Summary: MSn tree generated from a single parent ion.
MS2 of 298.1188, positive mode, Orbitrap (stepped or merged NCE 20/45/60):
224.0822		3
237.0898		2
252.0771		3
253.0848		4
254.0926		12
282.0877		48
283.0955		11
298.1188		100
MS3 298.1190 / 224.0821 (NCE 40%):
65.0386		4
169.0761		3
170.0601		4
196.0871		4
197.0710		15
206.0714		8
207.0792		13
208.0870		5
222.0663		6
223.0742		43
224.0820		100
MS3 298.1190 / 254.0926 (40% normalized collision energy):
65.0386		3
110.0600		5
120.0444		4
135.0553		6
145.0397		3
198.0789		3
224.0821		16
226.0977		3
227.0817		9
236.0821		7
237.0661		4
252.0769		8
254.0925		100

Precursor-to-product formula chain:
C16H16N3O3+, minus C3H6O2 gives C13H10N3O+
C16H16N3O3+, minus C2H4O gives C14H12N3O2+
- How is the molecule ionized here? [M+H]+
- Which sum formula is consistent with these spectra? C16H15N3O3
- Compound: JANEX-1
- Give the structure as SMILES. COc1cc2ncnc(Nc3ccc(O)cc3)c2cc1OC
